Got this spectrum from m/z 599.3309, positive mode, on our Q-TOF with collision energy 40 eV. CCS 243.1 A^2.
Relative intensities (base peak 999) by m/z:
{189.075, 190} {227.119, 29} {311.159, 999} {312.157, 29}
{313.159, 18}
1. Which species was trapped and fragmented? [2M+Na]+
2. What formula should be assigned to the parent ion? C28H40N12NaO2+
3. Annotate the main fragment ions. 311.159 C14H20N6NaO+; 189.075 C7H10N4NaO+
4. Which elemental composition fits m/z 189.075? C7H10N4NaO+
5. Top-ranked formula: C14H20N6O
6. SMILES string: Cc1c(C(C)NC(=O)c2cnc(N(C)C)cn2)cnn1C
